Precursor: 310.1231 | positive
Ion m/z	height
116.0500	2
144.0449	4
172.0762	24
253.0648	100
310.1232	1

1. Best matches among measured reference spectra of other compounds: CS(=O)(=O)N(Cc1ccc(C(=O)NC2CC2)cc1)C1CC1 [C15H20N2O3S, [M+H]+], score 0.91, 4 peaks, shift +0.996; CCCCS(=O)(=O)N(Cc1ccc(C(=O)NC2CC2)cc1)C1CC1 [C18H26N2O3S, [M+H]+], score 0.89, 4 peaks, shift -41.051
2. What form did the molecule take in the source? [M+H]+
3. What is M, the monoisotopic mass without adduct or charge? 309.1147
4. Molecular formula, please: C14H19N3O3S
5. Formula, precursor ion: C14H20N3O3S+
6. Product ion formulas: 253.0648 C11H13N2O3S+; 172.0762 C11H10NO+; 144.0449 C9H6NO+
7. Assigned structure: c1(C(=O)NC2CC2)ccc(CN(C2CC2)S(N)(=O)=O)cc1
8. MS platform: Bruker timsTOF Pro 2
9. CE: 20 eV
10. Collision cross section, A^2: 178.5
